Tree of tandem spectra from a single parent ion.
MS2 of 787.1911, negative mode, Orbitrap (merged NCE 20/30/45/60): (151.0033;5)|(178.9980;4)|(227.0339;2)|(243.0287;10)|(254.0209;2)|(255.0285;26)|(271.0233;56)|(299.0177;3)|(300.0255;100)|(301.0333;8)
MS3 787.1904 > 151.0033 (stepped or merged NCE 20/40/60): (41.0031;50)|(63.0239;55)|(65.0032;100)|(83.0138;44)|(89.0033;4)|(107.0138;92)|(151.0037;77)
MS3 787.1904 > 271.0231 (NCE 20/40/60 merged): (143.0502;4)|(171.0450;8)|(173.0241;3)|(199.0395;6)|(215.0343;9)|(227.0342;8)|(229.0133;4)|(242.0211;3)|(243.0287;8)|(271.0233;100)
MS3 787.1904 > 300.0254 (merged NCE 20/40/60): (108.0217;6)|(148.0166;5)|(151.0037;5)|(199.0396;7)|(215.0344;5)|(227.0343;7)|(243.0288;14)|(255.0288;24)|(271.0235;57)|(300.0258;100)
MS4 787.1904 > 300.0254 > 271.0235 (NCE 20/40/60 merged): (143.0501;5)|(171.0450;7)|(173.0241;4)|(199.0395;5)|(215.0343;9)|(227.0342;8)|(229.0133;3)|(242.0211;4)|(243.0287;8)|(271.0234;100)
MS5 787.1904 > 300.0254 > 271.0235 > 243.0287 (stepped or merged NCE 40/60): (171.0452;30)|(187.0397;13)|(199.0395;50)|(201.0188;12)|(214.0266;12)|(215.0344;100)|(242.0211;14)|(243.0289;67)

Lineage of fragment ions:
C33H39O22- -(C19H32O16)-> C14H7O6-
C33H39O22- -(C18H31O15)-> C15H8O7- -(CHO)-> C14H7O6- -(CO)-> C13H7O5-
- Identify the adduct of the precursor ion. [M-H]-
- Give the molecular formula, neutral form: C33H40O22
- Class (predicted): Phenylpropanoids and polyketides > Flavonoids > Flavonoid glycosides
- Best-matching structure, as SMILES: O=c1c(OC2OC(CO)C(O)C(O)C2OC2OC(CO)C(O)C(O)C2OC2OC(CO)C(O)C(O)C2O)c(-c2ccc(O)c(O)c2)oc2cc(O)cc(O)c12
